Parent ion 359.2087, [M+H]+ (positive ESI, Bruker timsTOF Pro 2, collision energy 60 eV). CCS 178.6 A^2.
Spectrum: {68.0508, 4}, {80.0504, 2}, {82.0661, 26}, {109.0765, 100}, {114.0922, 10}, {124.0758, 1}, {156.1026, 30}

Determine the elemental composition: C19H26N4O3. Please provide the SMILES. COC1CC(COc2cccnc2)N(C(=O)CCc2c(C)n[nH]c2C)C1.
